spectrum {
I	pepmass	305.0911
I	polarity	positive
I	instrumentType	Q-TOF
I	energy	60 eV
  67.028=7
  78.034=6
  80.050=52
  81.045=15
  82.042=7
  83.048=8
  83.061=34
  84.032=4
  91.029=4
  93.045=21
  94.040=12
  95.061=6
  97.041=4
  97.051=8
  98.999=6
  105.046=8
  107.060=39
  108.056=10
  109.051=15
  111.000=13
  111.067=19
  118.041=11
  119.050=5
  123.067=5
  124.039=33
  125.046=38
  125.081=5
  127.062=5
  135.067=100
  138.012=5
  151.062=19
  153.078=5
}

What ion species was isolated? [M+H]+
Candidate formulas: C13H13ClN6O (-0.4 ppm), C9H20O9S (+3.4 ppm), C19H10F2N2 (+8.6 ppm); 61 CHNOPSFCl formulas within 10 ppm
Empirical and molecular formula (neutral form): C13H13ClN6O
Note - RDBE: 10
Proposed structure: CCNc1n[nH]c(N)c1-c1nc(-c2cccc(Cl)c2)no1
